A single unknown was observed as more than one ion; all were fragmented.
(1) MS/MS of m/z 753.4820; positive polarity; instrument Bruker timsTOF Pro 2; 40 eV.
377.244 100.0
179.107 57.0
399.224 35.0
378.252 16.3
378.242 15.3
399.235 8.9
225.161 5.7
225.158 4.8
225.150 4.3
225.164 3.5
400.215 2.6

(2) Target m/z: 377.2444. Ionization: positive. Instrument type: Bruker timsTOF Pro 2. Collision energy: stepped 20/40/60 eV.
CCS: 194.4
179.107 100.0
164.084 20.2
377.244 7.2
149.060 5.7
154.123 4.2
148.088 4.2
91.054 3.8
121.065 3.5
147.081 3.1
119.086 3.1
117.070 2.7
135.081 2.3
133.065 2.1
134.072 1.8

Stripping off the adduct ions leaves 376.2374 from 753.4820 as [2M+H]+, 376.2371 from 377.2444 as [M+H]+.
- Which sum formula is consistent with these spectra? C21H32N2O4
- Peak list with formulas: from the [M+H]+ precursor, 179.107 C11H15O2+; 164.084 C10H12O2+; 154.123 C9H16NO+; 149.060 C9H9O2+; 148.088 C10H12O+
- What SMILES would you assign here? COc1cc(C)c(C(C)NC(=O)CN2CCOC3(CCCC3)C2)cc1OC
